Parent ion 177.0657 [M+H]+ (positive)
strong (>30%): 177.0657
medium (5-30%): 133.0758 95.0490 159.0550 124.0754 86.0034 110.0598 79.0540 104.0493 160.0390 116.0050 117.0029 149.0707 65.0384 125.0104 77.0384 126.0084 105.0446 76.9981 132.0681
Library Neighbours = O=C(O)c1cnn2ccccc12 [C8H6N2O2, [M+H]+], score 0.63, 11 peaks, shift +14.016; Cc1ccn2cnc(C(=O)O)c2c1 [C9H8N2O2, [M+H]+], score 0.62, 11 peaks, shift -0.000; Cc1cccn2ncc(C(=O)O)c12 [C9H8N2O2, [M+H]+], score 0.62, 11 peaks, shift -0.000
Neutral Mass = 176.0586
Formula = C9H8N2O2
Precursor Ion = C9H9N2O2+
Smiles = Cc1ccn2ncc(C(=O)O)c2c1
Instrument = Orbitrap ID-X
Collision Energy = merged NCE 20/30/60
